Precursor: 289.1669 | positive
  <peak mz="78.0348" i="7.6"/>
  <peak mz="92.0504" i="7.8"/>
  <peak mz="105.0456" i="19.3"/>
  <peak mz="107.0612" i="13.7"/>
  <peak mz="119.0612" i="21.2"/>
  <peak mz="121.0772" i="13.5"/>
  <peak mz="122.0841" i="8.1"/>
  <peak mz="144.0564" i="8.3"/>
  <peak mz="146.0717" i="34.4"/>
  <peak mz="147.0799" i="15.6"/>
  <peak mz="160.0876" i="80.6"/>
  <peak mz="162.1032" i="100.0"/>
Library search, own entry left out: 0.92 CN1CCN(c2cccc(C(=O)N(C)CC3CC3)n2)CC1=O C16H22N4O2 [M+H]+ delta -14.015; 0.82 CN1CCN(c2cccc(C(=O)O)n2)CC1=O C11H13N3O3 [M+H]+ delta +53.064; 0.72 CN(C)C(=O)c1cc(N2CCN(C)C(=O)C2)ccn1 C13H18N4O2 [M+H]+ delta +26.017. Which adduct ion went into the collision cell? [M+H]+. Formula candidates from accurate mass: C10H23F3N4S (+0.2 ppm), C13H25N2O3P (-2.3 ppm), C15H20N4O2 (+3.5 ppm), C12H24N4O2S (-8.2 ppm); 17 CHNOPSFCl formulas within 10 ppm. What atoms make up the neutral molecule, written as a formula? C15H20N4O2. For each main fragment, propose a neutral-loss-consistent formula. 162.1032 C9H12N3+; 160.0876 C9H10N3+; 146.0717 C8H8N3+; 119.0612 C7H7N2+; 105.0456 C6H5N2+. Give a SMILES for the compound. CN1CCN(c2cccc(C(=O)N3CCCC3)n2)CC1=O. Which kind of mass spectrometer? Bruker timsTOF Pro 2. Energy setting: 60 eV. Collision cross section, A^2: 170.3.
